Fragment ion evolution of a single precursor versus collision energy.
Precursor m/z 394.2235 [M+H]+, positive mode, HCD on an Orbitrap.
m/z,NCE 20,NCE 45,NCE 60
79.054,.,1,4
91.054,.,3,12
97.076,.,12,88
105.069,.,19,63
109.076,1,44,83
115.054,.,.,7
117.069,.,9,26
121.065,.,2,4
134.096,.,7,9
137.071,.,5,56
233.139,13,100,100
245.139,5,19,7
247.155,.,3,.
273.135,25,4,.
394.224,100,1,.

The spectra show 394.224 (C22H28N5O2+) as the strongest signal at low energy, with 233.139 (C12H17N4O+) taking its place at high energy.
What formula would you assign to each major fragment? 273.135 C14H17N4O2+; 245.139 C13H17N4O+; 233.139 C12H17N4O+; 137.071 C7H9N2O+; 109.076 C6H9N2+; 105.069 C8H9+; 97.076 C5H9N2+; 91.054 C7H7+
Elemental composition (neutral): C22H27N5O2
Give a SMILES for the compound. CCCc1cc(=O)n(CC(=O)NCCc2ccccc2)c(-n2nc(C)cc2C)n1
